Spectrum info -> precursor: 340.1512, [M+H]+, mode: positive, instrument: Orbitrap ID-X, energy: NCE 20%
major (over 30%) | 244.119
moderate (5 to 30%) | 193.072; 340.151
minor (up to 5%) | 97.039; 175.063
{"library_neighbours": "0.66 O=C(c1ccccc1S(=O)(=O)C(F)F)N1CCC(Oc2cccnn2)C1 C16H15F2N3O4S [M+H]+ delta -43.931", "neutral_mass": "339.1444", "formula": "C16H17N7O2", "precursor_ion": "C16H18N7O2+", "smiles": "Cc1cc(C)n2nc(C(=O)N3CCC(Oc4ncccn4)C3)nc2n1"}
